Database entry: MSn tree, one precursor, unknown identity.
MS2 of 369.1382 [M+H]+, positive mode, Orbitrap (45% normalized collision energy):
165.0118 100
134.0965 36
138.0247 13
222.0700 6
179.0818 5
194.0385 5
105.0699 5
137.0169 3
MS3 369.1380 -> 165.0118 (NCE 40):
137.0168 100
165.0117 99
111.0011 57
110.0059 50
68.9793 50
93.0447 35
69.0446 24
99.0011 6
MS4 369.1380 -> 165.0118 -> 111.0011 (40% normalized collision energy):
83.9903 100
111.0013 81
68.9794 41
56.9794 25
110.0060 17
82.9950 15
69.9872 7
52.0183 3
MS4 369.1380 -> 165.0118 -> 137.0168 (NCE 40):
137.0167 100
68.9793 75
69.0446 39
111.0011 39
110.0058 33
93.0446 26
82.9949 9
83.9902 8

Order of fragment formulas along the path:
C19H21N4O2S+ -(C12H16N2O)-> C7H5N2OS+ -(C3H2O)-> C4H3N2S+
C19H21N4O2S+ -(C12H16N2O)-> C7H5N2OS+ -(CO)-> C6H5N2S+
formula	C19H20N4O2S
smiles	O=C1NCCCN(C(=O)Cc2csc3nccn23)C1Cc1ccccc1
